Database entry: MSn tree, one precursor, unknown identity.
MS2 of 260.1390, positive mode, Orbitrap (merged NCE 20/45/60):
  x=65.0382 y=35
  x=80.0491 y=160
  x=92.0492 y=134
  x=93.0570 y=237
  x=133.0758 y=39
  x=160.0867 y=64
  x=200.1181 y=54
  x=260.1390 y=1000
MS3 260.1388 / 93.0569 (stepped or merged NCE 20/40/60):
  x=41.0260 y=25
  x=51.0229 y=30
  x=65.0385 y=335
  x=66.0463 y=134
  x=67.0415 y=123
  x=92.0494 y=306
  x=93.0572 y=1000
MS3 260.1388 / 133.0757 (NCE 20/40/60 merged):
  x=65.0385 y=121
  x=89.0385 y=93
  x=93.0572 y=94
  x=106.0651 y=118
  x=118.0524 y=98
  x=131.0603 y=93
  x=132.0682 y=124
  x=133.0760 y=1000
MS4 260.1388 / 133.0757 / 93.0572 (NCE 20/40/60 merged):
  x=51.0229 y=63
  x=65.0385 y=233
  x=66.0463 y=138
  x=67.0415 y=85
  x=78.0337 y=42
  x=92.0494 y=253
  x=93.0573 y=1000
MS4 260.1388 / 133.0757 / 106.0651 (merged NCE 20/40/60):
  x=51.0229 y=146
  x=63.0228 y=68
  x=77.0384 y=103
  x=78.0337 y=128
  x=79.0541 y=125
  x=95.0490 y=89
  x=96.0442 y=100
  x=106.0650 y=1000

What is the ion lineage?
C14H18N3O2+, minus C8H11N2O2 gives C6H7N+
C14H18N3O2+, minus C6H9NO2 gives C8H9N2+, minus C2H2N gives C6H7N+
C14H18N3O2+, minus C6H9NO2 gives C8H9N2+, minus CHN gives C7H8N+
adduct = [M+H]+
formula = C14H17N3O2
smiles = CC(C)(C)c1cc(C(=O)O)nn1Cc1cccnc1
